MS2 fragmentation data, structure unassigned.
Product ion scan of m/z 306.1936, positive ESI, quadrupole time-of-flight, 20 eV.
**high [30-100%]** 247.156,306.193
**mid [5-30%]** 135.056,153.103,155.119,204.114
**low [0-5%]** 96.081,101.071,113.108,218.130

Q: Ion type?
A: [M+H]+
Q: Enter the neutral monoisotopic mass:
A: 305.1852
Q: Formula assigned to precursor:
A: C15H24N5O2+
Q: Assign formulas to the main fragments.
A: 247.156 C13H19N4O+; 204.114 C11H14N3O+; 155.119 C8H15N2O+; 153.103 C8H13N2O+; 135.056 C7H7N2O+
Q: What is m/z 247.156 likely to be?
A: C13H19N4O+
Q: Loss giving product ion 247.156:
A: C2H5NO
Q: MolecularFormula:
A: C15H23N5O2
Q: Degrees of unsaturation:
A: 7
Q: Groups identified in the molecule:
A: amide; tertiary amine; piperidine; pyrimidine
Q: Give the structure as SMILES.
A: CNC(=O)CN1CCC(NC(=O)c2cnc(C)nc2C)CC1
